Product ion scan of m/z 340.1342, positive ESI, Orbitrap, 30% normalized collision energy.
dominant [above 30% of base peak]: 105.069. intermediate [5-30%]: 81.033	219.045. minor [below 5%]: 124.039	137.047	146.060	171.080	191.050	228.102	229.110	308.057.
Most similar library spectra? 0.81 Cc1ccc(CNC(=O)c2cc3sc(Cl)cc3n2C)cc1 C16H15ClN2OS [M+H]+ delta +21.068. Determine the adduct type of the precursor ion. [M+H]+. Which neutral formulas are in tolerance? C20H18FNO3 (-0.4 ppm), C14H26ClNO4S (-0.5 ppm), C14H19FN5O2P (+2.6 ppm), C13H24ClFN3O2P (-2.8 ppm), C17H19F2NO4 (-3.8 ppm); 30 CHNOPSFCl formulas within 5 ppm. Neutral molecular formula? C20H18FNO3. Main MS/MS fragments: 219.045 C12H8FO3+; 105.069 C8H9+; 81.033 C5H5O+. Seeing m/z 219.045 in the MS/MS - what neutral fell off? C8H11N. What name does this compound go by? 5-[(4-fluorophenoxy)methyl]-N-(4-methylbenzyl)-2-furamide. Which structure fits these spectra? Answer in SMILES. o1c(COc2ccc(F)cc2)ccc1C(=O)NCc1ccc(C)cc1.
